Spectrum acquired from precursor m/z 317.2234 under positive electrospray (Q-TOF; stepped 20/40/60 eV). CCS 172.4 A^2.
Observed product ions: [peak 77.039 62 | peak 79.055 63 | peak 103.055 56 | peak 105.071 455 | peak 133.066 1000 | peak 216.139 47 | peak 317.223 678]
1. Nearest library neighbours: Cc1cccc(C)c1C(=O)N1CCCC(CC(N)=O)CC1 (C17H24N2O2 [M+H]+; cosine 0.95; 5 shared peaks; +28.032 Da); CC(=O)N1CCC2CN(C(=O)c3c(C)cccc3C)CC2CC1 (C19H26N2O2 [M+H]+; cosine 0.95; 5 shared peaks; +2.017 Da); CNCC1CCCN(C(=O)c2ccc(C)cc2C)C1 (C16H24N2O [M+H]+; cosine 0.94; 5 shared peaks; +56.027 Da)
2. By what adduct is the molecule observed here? [M+H]+
3. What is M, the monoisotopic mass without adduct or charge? 316.2151
4. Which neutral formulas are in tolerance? C19H28N2O2 (+3.3 ppm), C14H28F4N2O (+7.4 ppm), C12H25FN8O (+8.2 ppm); 13 CHNOPSFCl formulas within 10 ppm
5. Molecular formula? C19H28N2O2
6. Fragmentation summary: 133.066 C9H9O+; 105.071 C8H9+; 79.055 C6H7+
7. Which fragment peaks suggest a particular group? 77.039 = phenyl
8. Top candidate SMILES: C1(C)COCCN1C1CCN(C(=O)c2cccc(C)c2C)CC1
